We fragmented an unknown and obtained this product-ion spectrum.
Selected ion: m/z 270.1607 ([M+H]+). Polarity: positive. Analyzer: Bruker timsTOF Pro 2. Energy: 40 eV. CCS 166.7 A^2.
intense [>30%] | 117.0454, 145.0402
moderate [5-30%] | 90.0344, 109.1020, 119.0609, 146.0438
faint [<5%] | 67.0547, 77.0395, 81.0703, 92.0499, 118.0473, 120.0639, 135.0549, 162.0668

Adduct [M+H]+ -> M = 270.1607 - 1.0073 = 269.1534 Da
Of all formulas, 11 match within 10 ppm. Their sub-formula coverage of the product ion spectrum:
C8H21ClFN7 +1.2 ppm, 46%
C13H20FN3O2 -2.0 ppm, 25%
C16H19N3O +2.3 ppm, 93%
C14H24NO2P -3.9 ppm, 18%
C9H16FN9 +8.0 ppm, 45%
Fragment-based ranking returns C16H19N3O; error = +2.3 ppm, RDBE = 9.
Explained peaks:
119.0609 C7H7N2+, loss of C9H13NO
117.0454 C7H5N2+, loss of C9H15NO
92.0499 C6H6N+, loss of C10H14N2O
90.0344 C6H4N+, loss of C10H16N2O
Fragment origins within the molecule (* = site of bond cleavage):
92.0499 *c1ccc(*)c(C)n1
90.0344 *c1ccc(*)c(C)n1
Formula C16H19N3O - structure Cc1nc(-c2ccccc2)ccc1C(=O)NC(C)CN.
Stereochemical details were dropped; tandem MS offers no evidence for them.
